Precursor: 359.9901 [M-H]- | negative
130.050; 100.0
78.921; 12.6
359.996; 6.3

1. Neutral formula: C13H16BrNO4S
2. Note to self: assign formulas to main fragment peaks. 130.050 C5H8NO3-; 78.921 Br-
3. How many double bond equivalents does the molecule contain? 6
4. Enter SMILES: OC(=O)C1CN(C(=O)CCCc2ccc(Br)s2)CCO1
5. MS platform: Bruker timsTOF Pro 2
6. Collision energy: 40 eV
7. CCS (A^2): 173.1
